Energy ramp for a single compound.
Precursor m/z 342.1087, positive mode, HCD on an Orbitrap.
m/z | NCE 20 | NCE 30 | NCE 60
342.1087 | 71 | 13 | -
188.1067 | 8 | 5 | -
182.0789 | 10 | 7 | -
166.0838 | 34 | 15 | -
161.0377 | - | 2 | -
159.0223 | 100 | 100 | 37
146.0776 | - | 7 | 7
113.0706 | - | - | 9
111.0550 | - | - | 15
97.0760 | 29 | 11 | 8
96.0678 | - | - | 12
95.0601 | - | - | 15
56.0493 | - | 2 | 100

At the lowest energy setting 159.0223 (C5H7N2O2S+) is the base peak; at the highest, 56.0493 (C3H6N+) is.
Q: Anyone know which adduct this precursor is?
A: [M+H]+
Q: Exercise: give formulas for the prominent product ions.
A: 182.0789 C7H11F3NO+, 166.0838 C7H11F3N+, 159.0223 C5H7N2O2S+, 97.0760 C5H9N2+, 96.0678 C5H8N2+, 95.0601 C5H7N2+, 56.0493 C3H6N+
Q: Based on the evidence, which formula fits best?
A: C12H18F3N3O3S
Q: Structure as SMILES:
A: O=S(=O)(c1cnn(C)c1C)N1CCCC(O)(C(F)(F)F)CC1
